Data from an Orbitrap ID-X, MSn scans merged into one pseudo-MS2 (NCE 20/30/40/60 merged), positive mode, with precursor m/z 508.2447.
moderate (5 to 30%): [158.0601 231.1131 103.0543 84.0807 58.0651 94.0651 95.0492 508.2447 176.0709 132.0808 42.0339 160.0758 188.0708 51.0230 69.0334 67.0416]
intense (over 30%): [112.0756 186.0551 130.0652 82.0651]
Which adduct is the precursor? [M+H]+
Candidate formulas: C21H39ClN5O5P (-0.6 ppm), C29H29N7O2 (-1.7 ppm), C24H40F2NO4PS (-1.9 ppm), C23H35Cl2N9 (-3.6 ppm); 122 CHNOPSFCl formulas within 5 ppm
What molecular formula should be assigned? C29H29N7O2
Can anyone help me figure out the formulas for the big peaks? 186.0551 C11H8NO2+; 130.0652 C9H8N+; 112.0756 C6H10NO+
If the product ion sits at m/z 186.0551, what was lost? C18H22N6
Name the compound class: Anilides
Compound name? JNK-IN-8
Tentative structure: Cc1cc(NC(=O)c2cccc(NC(=O)C=CCN(C)C)c2)ccc1Nc1nccc(-c2cccnc2)n1
